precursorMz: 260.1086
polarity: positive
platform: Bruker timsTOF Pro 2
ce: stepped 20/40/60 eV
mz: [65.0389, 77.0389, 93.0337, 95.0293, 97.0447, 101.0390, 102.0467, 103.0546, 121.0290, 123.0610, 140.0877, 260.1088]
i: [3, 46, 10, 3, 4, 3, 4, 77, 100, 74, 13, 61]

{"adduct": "[M+H]+", "neutral_mass": "259.1009", "formula": "C15H14FNO2", "fragments": "123.0610 C8H8F+, 121.0290 C7H5O2+, 103.0546 C8H7+", "diagnostic_ions": "77.0389 = phenyl", "smiles": "O=C(NCCc1ccc(F)cc1)c1ccccc1O", "name": "N-[2-(4-fluorophenyl)ethyl]-2-hydroxybenzamide"}
